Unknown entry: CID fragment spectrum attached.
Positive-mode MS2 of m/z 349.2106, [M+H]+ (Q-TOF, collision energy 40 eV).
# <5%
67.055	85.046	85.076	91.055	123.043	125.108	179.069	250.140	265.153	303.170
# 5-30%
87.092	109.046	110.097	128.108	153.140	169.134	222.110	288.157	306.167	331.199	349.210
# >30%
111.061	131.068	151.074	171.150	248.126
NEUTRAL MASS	348.2025
PRECURSOR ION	C17H28F3N2O2+
FRAGMENTS	248.126 C12H17F3NO+; 222.110 C10H15F3NO+; 171.150 C9H19N2O+; 151.074 C7H10F3+; 131.068 C7H9F2+
FORMULA	C17H27F3N2O2
RDBE	4
GROUPS	amide, alcohol, tertiary amine, piperazine, trifluoromethyl
SMILES	O=C(C1CCCCC1C(F)(F)F)N1CCN(C2CCCC2O)CC1
